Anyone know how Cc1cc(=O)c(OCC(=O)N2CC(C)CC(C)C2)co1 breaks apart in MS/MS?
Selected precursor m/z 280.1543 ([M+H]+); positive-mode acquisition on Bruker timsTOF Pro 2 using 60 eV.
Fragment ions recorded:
mz_array = { 71.013, 81.034, 85.029, 98.097, 109.029, 112.112, 139.039, 140.108 };
intensity_array = { 2, 8, 2, 8, 5, 2, 100, 3 };
ion = ["C3H3O2+", "C5H5O+", "C4H5O2+", "C6H12N+", "C6H5O2+", "C7H14N+", "C7H7O3+", "C8H14NO+"]
